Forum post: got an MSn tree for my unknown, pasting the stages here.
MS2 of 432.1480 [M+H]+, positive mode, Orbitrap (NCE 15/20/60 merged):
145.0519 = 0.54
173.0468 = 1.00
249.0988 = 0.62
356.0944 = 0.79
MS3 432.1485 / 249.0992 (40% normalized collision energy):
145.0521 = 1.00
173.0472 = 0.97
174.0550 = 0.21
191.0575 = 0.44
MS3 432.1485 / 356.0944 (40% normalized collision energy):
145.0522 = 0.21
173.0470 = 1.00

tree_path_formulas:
C22H26NO6S+, minus C9H11O2S gives C13H15NO4+
C22H26NO6S+, minus C3H8O2 gives C19H18NO4S+
Best-fit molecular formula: C22H25NO6S
Structural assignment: COCCOC(=O)c1c(C)oc2ccc(NS(=O)(=O)c3c(C)cc(C)cc3C)cc12
